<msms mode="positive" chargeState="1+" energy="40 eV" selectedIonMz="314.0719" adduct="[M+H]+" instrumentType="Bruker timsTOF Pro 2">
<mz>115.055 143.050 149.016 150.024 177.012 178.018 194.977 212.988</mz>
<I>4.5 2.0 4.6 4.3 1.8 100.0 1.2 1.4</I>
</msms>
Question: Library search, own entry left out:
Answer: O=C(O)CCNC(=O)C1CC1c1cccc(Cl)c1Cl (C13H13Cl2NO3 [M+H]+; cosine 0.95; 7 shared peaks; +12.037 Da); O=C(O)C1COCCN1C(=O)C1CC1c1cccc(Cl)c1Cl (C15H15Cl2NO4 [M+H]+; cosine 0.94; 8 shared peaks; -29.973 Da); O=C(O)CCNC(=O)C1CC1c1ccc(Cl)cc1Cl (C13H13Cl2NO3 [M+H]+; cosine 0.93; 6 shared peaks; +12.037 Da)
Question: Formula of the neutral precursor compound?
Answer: C15H17Cl2NO2
Question: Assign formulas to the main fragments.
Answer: 150.024 C9H7Cl+; 149.016 C9H6Cl+; 115.055 C9H7+
Question: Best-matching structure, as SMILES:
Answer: O=C(NCC1CCOC1)C1CC1c1cccc(Cl)c1Cl
